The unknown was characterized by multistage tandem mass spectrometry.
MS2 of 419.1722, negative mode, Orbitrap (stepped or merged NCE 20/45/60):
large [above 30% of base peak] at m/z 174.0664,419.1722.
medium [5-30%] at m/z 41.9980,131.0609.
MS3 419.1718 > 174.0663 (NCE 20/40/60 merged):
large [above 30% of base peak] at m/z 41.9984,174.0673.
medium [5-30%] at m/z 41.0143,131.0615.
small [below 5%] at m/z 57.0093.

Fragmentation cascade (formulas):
C23H23N4O4- -(C14H15NO3)-> C9H8N3O-
Question: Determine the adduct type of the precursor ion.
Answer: [M-H]-
Question: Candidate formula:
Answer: C23H24N4O4
Question: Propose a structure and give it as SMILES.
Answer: Cc1ccccc1-c1noc(N2CCC(C(=O)NCc3ccc4c(c3)OCO4)CC2)n1
Question: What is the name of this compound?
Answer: N-[(2H-1,3-BENZODIOXOL-5-YL)METHYL]-1-[3-(2-METHYLPHENYL)-1,2,4-OXADIAZOL-5-YL]PIPERIDINE-4-CARBOXAMIDE
